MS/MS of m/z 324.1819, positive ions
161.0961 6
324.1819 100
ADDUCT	[M+H]+
CANDIDATE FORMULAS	C18H21N5O (0.0 ppm), C18H29NS2 (+1.5 ppm), C10H25N7O3S (+2.1 ppm); 11 CHNOPSFCl formulas within 5 ppm
FORMULA	C18H21N5O
RDBE	11
SMILES	COc1cccc(C2CCCN2c2nc(C)nc3c2cnn3C)c1
INSTRUMENT	Orbitrap ID-X
COLLISION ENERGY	NCE 20%
